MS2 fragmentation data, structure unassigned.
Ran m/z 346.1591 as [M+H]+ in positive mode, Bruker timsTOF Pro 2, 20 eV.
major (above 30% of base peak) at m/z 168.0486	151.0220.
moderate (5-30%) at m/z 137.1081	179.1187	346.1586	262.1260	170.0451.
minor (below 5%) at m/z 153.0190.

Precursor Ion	C18H24N3O2S+
Formula	C18H23N3O2S
Rdbe	9
Smiles	C1CCCC(NC(=O)c2cc3c(s2)CCC3)(c2noc(C)n2)CC1
